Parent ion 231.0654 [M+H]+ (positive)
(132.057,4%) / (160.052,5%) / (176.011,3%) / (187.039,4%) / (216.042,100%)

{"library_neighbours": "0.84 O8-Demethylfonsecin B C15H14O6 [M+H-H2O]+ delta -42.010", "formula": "C13H10O4", "rdbe": "9", "class": "Benzopyrans / 1-benzopyrans", "smiles": "COc1c2ccoc2cc2oc(C)cc(=O)c12", "name": "Visnagin", "main_genus": "Ammi", "instrument": "Orbitrap ID-X", "collision_energy": "NCE 45"}
